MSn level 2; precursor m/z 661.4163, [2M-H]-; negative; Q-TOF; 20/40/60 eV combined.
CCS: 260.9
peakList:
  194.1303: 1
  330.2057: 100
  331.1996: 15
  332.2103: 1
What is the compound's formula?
C16H25N7O
Peak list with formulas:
330.2057 C16H24N7O-
In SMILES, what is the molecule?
COCc1cc(N2CCC(Cc3nnn[nH]3)C2)nc(C(C)(C)C)n1
